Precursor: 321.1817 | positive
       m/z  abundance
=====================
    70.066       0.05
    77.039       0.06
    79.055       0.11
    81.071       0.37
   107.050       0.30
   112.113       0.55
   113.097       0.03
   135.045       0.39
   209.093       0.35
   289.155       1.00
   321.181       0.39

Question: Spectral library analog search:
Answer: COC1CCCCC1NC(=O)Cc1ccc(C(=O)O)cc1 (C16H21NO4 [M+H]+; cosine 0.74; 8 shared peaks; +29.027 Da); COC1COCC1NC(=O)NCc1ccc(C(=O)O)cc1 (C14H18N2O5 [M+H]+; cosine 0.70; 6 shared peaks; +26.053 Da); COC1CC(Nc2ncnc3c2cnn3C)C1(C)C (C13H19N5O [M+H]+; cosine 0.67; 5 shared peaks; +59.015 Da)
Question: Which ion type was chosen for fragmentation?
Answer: [M+H]+
Question: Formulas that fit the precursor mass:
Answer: C14H25FN2O5 (-1.0 ppm), C17H24N2O4 (+2.5 ppm), C12H25ClN6O2 (+5.2 ppm), C12H24F4N2O3 (+6.6 ppm); 26 CHNOPSFCl formulas within 10 ppm
Question: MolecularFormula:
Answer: C17H24N2O4
Question: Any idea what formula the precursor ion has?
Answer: C17H25N2O4+
Question: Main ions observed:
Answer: 289.155 C16H21N2O3+, 209.093 C10H13N2O3+, 135.045 C8H7O2+, 112.113 C7H14N+, 107.050 C7H7O+, 81.071 C6H9+, 79.055 C6H7+, 77.039 C6H5+
Question: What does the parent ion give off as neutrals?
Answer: CH4O (methanol) to 289.155
Question: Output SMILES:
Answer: COC1CCC(N(C)C(=O)NCc2ccc(C(=O)O)cc2)CC1
Question: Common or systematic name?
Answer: 4-({[(4-methoxycyclohexyl)(methyl)carbamoyl]amino}methyl)benzoic acid
Question: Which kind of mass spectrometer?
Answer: Bruker timsTOF Pro 2
Question: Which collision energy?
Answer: stepped 20/40/60 eV
Question: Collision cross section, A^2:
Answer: 184.6
